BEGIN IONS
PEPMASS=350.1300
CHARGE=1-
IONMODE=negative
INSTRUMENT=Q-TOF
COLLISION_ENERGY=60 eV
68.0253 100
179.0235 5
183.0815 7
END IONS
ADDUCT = [M+HCOO]-
FRAGMENTS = 68.0253 C2H2N3-
FORMULA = C14H19N5OS
RDBE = 8
SMILES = CC(Cn1cncn1)NC(=O)NC1CCCc2sccc21
